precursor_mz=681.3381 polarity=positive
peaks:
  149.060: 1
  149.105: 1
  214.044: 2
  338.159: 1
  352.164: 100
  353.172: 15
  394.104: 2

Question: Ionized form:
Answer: [2M+Na]+
Question: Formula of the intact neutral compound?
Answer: C18H23N3O3
Question: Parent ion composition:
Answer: C36H46N6NaO6+
Question: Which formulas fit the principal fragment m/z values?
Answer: 352.164 C18H23N3NaO3+
Question: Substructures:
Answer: amide; benzene ring; pyrazole
Question: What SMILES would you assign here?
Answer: CCN(Cc1ccc2c(c1)OCCO2)C(=O)Cn1nc(C)cc1C
Question: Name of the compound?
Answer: N-[(2,3-dihydro-1,4-benzodioxin-6-yl)methyl]-2-(3,5-dimethyl-1H-pyrazol-1-yl)-N-ethylacetamide
Question: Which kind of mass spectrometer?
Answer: Bruker timsTOF Pro 2
Question: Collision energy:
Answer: 60 eV
Question: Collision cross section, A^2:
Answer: 252.0
